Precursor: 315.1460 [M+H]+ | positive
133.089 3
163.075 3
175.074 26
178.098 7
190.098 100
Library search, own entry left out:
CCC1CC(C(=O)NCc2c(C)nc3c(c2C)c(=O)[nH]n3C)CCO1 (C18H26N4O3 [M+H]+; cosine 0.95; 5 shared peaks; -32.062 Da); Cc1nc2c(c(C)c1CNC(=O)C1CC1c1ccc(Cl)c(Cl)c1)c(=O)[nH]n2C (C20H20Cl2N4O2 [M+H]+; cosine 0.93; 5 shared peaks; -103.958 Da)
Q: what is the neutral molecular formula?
C16H18N4O3
Single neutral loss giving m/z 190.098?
C6H7NO2
Connectivity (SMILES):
Cc1nc2c(c(C)c1CNC(=O)Cc1ccco1)c(=O)[nH]n2C
Which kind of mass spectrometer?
Bruker timsTOF Pro 2
Collision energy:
40 eV
Collision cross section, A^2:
172.9
